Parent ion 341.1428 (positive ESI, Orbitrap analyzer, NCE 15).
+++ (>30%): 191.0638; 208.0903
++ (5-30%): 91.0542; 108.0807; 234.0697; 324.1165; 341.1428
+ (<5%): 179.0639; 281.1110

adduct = [M+H]+
neutral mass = 340.1358
precursor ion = C18H21N4OS+
formula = C18H20N4OS
smiles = Cn1cc(-c2ccc(CCNC(=O)NCc3ccccc3)s2)cn1
